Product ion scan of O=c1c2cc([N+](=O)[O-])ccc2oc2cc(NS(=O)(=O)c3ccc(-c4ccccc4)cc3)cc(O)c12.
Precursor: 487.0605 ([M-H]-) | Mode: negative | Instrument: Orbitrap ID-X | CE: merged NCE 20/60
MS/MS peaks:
30-100%: m/z 487.0583 [C25H15N2O7S-]
5-30%: m/z 243.0164 270.0272 [C13H6N2O5-] 271.0350 [C13H7N2O5-] 377.1039 441.0656 [C25H15NO5S-]
0-5%: m/z 169.0657 [C12H9O-] 213.0189 225.0425 365.1039 376.0961 423.0967 473.0551
